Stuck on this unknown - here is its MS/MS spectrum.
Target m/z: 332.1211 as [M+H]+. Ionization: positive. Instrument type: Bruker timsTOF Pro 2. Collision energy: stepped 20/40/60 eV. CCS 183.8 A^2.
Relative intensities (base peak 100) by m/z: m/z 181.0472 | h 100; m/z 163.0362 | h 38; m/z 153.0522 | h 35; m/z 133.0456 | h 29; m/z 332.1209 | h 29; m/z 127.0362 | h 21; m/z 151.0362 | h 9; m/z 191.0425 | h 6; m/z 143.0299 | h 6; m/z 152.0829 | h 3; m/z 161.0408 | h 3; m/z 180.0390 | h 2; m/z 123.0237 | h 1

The [M+H]+ assignment implies a neutral mass of 332.1211 - 1.0073 = 331.1138 Da.
Elemental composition C17H15F2N3O2 (+1.8 ppm, RDBE 11), picked from 59 formulas within 10 ppm.
Observed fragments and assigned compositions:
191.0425 C10H5F2N2+, loss of C7H11NO2
153.0522 C9H7F2+, loss of C8H9N3O2
151.0362 C9H5F2+, loss of C8H11N3O2
127.0362 C7H5F2+, loss of C10H11N3O2
Structural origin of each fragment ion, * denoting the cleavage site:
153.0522 *C1CC1c1ccc(F)cc1F
151.0362 *C1CC1c1ccc(F)cc1F
127.0362 *C(*)c1ccc(F)cc1F
Answer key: rac-5-[(1R,2R)-2-(2,4-difluorophenyl)cyclopropyl]-3-(2-propyl-1,3-oxazol-4-yl)-1,2,4-oxadiazole (C17H15F2N3O2); SMILES c1cc(F)cc(F)c1C1CC1c1nc(-c2coc(CCC)n2)no1
Note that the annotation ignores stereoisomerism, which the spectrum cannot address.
